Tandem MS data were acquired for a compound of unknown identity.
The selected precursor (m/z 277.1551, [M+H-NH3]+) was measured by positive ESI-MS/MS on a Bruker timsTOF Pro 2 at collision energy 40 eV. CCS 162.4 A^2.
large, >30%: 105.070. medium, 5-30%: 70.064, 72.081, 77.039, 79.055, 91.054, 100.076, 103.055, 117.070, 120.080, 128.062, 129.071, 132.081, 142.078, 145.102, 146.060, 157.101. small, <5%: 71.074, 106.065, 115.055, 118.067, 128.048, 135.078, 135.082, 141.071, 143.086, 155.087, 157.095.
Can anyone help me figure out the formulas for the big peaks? 146.060 C9H8NO+, 105.070 C8H9+, 103.055 C8H7+, 100.076 C5H10NO+, 72.081 C4H10N+. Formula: C15H23N3O3. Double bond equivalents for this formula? 6. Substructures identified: amide, methoxy, urea, benzene ring. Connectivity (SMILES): COCc1cccc(CNC(=O)NCC(C)(C)C(N)=O)c1.
